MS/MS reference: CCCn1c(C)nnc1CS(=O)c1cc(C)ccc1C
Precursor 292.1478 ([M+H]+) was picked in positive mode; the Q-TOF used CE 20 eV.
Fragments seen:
97.0641 Th / 4, 111.0797 Th / 51, 124.0876 Th / 46 = C6H10N3+, 139.1111 Th / 100, 292.1481 Th / 3 = C15H22N3OS+
